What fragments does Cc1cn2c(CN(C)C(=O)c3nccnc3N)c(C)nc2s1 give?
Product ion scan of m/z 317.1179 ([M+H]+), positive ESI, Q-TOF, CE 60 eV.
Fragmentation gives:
strong (>30%): 94.0404 [C4H4N3+] 165.0485 [C8H9N2S+]
medium (5-30%): 124.0219 125.0185 138.0377 139.0327 [C6H7N2S+] 151.0327 [C7H7N2S+] 153.0487 [C7H9N2S+]
weak (<5%): 80.0494 106.0650 107.0727 109.0762 110.0058 132.0687 150.0247 [C7H6N2S+] 164.0407 [C8H8N2S+]
CCS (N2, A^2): 171.3
